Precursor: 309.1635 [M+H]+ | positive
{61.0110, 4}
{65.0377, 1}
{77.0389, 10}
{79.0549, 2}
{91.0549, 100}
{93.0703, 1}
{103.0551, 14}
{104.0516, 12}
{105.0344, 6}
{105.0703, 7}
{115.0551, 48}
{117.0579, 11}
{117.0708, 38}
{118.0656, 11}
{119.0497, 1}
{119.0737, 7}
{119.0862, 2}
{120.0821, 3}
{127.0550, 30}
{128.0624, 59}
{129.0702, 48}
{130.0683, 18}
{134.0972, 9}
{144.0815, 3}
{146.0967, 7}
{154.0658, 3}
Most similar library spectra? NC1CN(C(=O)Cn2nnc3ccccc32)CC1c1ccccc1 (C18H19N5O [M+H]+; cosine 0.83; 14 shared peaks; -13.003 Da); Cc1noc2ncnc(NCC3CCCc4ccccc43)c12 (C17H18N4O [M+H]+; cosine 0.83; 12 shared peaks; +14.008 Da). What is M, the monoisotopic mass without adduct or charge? 308.1558. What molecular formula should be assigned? C16H24N2O2S. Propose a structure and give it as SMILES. CCC(CSC)NC(=O)NC1CCOC1c1ccccc1. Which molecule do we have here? 3-[1-(methylsulfanyl)butan-2-yl]-1-(2-phenyloxolan-3-yl)urea. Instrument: Bruker timsTOF Pro 2. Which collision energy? 60 eV. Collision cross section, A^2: 175.4.
